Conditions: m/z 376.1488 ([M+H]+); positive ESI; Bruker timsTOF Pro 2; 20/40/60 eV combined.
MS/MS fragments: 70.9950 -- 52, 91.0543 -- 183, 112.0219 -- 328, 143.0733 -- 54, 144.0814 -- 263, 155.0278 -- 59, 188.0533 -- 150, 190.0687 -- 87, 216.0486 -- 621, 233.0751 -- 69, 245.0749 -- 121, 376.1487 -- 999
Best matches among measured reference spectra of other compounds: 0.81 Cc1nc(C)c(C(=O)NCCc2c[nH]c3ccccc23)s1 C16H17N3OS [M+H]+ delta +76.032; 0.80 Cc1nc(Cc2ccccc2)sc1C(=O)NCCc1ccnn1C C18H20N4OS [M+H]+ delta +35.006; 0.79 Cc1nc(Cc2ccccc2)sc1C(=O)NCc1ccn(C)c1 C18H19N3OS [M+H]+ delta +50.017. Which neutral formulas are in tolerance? C16H26ClF4NS (+1.2 ppm), C22H21N3OS (+2.6 ppm), C12H27Cl2N5O4 (-6.6 ppm); 93 CHNOPSFCl formulas within 10 ppm. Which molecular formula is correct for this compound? C22H21N3OS. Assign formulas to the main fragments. 216.0486 C12H10NOS+, 144.0814 C10H10N+, 112.0219 C5H6NS+. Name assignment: 2-benzyl-N-[2-(1H-indol-3-yl)ethyl]-4-methyl-1,3-thiazole-5-carboxamide. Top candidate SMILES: Cc1nc(Cc2ccccc2)sc1C(=O)NCCc1c[nH]c2ccccc12.
